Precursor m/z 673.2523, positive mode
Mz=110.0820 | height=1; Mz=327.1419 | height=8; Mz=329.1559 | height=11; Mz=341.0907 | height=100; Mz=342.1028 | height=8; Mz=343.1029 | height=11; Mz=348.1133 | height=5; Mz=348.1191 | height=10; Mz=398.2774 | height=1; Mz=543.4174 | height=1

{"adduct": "[2M+Na]+", "formula": "C19H19NO4", "rdbe": "11", "instrument": "Bruker timsTOF Pro 2", "collision_energy": "20/40 eV combined", "ccs": "233.8"}
